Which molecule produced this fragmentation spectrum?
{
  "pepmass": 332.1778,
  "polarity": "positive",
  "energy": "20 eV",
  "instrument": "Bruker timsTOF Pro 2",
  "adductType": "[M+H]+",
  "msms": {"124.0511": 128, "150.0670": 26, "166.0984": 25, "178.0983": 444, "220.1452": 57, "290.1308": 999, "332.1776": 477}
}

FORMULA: C18H22FN3O2
SMILES: CC(C)Oc1nccnc1N1CCC(Oc2ccc(F)cc2)CC1
